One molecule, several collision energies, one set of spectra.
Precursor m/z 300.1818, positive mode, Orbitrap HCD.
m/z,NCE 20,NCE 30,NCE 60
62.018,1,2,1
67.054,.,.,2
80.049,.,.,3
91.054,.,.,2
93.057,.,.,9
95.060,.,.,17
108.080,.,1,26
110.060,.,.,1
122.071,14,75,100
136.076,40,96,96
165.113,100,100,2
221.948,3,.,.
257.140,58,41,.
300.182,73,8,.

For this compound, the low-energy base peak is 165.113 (C8H13N4+) and the high-energy base peak is 122.071 (C6H8N3+).
{"adduct": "[M+H]+", "fragments": "257.140 C14H17N4O+; 165.113 C8H13N4+; 136.076 C8H10NO+; 122.071 C6H8N3+; 108.080 C7H10N+", "formula": "C16H21N5O", "smiles": "Cc1cc(C)c(CNc2ncnc3c2CN(C)CC3)c(=O)[nH]1"}
